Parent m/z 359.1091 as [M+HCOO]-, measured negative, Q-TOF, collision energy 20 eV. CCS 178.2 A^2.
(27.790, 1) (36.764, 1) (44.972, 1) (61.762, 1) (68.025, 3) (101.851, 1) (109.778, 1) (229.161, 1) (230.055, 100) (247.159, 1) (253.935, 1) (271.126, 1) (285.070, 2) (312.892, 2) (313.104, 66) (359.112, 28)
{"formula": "C12H13F3N6O", "precursor_ion": "C13H14F3N6O3-", "smiles": "OC1(Cn2ccnn2)CCN(c2nccc(C(F)(F)F)n2)C1", "name": "3-[(1H-1,2,3-triazol-1-yl)methyl]-1-[4-(trifluoromethyl)pyrimidin-2-yl]pyrrolidin-3-ol"}
